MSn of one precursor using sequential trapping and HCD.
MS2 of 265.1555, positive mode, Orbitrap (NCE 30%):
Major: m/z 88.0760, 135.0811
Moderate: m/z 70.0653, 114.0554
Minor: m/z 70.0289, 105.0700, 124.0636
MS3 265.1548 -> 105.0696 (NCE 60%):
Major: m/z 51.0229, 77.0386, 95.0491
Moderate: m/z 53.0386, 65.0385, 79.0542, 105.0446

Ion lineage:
C14H21N2O3+ -(C6H12N2O3)-> C8H9+
Determine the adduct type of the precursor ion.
[M+H]+
So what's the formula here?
C14H20N2O3
Molecular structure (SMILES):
COc1cc(C)cc(CNC(=O)N2CCOCC2)c1
Which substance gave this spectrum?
N-[(3-methoxy-5-methylphenyl)methyl]morpholine-4-carboxamide
